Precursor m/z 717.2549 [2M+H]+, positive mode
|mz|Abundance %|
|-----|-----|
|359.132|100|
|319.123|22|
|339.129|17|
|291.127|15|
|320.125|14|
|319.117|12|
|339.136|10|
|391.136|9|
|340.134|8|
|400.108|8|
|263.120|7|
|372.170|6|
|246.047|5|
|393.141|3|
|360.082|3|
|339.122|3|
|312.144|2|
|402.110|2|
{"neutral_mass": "358.1241", "formula": "C18H16F2N4O2", "rdbe": "12", "groups": "amide, methoxy, benzene ring", "name": "2,2-difluoro-2-(4-methoxyphenyl)-N-[3-(5-methyl-1H-1,2,4-triazol-3-yl)phenyl]acetamide", "smiles": "COc1ccc(C(F)(F)C(=O)Nc2cccc(-c3n[nH]c(C)n3)c2)cc1", "instrument": "Bruker timsTOF Pro 2", "collision_energy": "20/40/60 eV combined", "ccs": "250.1"}
